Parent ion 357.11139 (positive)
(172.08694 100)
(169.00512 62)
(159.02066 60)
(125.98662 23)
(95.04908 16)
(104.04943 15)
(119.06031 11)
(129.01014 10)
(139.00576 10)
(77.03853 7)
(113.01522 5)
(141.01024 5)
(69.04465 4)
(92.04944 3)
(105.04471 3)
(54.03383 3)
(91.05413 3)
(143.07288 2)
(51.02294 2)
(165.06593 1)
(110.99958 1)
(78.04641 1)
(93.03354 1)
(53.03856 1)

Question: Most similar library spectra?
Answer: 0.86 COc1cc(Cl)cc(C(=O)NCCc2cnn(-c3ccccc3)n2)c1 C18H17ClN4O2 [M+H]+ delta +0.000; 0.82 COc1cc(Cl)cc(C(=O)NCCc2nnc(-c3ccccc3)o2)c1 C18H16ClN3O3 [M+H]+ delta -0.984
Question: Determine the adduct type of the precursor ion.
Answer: [M+H]+
Question: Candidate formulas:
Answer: C18H17ClN4O2 (+0.3 ppm), C18H16F4O3 (+1.6 ppm), C12H21FN2O7S (-3.5 ppm); 55 CHNOPSFCl formulas within 5 ppm
Question: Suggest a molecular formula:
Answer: C18H17ClN4O2
Question: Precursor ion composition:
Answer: C18H18ClN4O2+
Question: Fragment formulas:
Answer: 172.08694 C10H10N3+, 169.00512 C8H6ClO2+, 141.01024 C7H6ClO+, 129.01014 C6H6ClO+, 125.98662 C6H3ClO+, 113.01522 C6H6Cl+, 104.04943 C7H6N+, 77.03853 C6H5+
Question: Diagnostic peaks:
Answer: 77.03853 = phenyl
Question: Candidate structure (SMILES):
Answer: n1[nH]c(CCNC(=O)c2cc(Cl)cc(OC)c2)nc1-c1ccccc1
Question: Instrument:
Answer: Orbitrap ID-X
Question: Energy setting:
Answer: 60% (normalized)
